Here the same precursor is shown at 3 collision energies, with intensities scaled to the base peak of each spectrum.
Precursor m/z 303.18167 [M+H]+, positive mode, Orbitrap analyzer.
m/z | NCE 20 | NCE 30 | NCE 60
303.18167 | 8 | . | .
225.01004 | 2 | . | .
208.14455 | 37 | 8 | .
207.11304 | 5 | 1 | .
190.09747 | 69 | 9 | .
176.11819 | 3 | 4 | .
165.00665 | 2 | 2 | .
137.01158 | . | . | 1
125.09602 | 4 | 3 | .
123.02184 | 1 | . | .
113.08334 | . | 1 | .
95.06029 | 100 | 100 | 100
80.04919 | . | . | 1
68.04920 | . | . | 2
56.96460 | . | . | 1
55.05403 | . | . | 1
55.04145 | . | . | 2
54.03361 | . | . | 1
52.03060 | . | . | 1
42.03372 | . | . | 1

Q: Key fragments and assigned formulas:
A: 208.14455 C11H18N3O+; 190.09747 C10H12N3O+; 95.06029 C5H7N2+
Q: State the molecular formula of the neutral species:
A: C16H22N4O2
Q: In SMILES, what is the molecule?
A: COC1CC(COc2cccnc2)N(Cc2ccnn2C)C1
